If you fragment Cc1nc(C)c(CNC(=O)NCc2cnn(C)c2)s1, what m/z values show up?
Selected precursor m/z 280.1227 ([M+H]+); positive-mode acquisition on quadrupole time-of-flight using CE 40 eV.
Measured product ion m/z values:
85.011, 0.05
95.061, 0.12
114.038, 0.07
126.038, 0.19
127.046, 0.33
138.067, 0.03
169.044, 1.00
